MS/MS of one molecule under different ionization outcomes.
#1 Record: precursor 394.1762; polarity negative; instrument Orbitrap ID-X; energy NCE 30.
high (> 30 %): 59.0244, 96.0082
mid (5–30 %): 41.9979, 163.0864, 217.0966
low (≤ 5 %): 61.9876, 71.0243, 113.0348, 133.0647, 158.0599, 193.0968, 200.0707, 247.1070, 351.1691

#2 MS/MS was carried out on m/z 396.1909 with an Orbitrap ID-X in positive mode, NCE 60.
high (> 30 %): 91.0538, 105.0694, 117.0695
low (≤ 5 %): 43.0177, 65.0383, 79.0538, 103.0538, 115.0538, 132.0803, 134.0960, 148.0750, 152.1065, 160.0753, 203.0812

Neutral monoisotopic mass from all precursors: 395.1835 from 394.1762 as [M-H]-; 395.1836 from 396.1909 as [M+H]+.
Write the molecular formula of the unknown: C22H25N3O4
Fragmentation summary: from the [M-H]- precursor, 217.0966 C12H13N2O2-; 163.0864 C9H11N2O-; 96.0082 C4H2NO2-; 59.0244 CH3N2O-; 41.9979 CNO-
Write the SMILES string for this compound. O=C(CC1NC(=O)N(CCc2ccccc2)C1=O)NC(CO)Cc1ccccc1
